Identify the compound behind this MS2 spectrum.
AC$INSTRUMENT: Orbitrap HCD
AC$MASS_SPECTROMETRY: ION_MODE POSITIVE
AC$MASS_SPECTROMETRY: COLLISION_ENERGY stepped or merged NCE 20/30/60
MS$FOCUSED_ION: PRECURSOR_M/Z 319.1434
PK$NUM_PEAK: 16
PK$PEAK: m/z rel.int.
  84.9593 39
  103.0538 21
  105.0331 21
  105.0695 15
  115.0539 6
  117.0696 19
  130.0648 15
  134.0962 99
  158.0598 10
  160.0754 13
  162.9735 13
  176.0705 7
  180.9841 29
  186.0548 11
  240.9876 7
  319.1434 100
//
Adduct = [M+H]+
Precursor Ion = C20H19N2O2+
Fragments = 186.0548 C11H8NO2+; 160.0754 C10H10NO+; 158.0598 C10H8NO+; 134.0962 C9H12N+; 130.0648 C9H8N+; 117.0696 C9H9+; 105.0695 C8H9+; 103.0538 C8H7+
Formula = C20H18N2O2
Groups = amide, benzene ring
Smiles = O=C(Cc1cc(-c2ccccc2)on1)N1CCc2ccccc2C1
